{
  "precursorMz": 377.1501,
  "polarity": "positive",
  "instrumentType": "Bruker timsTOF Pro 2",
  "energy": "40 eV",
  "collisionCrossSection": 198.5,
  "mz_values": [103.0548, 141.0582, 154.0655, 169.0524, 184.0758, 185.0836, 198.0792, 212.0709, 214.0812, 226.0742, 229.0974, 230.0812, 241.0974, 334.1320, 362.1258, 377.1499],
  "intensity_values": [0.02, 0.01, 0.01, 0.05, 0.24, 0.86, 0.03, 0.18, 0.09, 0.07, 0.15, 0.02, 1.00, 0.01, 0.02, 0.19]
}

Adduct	[M+H]+
Neutral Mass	376.1423
Precursor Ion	C22H21N2O4+
Fragments	241.0974 C14H13N2O2+, 185.0836 C12H11NO+, 184.0758 C12H10NO+
Formula	C22H20N2O4
Rdbe	14
Groups	carboxylic acid; amide; methoxy; benzene ring; pyridine
Smiles	COc1ccc(-c2cncc(C(=O)NCC(C(=O)O)c3ccccc3)c2)cc1
Name	3-{[5-(4-methoxyphenyl)pyridin-3-yl]formamido}-2-phenylpropanoic acid
